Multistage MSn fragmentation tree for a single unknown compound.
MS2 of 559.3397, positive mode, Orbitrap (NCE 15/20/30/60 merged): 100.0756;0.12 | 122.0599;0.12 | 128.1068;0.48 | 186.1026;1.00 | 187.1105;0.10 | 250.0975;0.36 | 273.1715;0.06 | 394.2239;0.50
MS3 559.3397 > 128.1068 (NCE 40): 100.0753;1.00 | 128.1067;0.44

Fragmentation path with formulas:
C32H43N6O3+ -(C25H29N5O2)-> C7H14NO+
Q: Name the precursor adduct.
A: [M+H]+
Q: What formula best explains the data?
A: C32H42N6O3
Q: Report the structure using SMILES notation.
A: Cc1ccc(CCCO)c(NCc2ccc3nc(NCCCN4CCOCC4)n(Cc4nc(C)ccc4O)c3c2)c1
